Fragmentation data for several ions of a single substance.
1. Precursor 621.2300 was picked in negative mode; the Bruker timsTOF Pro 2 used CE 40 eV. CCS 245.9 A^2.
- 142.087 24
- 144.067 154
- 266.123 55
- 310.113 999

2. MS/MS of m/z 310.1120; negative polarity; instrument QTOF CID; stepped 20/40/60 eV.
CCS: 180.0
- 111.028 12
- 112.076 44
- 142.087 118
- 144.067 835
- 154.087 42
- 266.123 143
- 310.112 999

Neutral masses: 311.1186 from 621.2300 as [2M-H]-, 311.1193 from 310.1120 as [M-H]-.
FORMULA	C15H21NO4S
FRAGMENTS	from the [2M-H]- precursor, 310.113 C15H20NO4S-; 266.123 C14H20NO2S-; 144.067 C6H10NO3-
SMILES	C(=O)(CCCc1ccc(C)s1)NC1(C(=O)O)CCOCC1
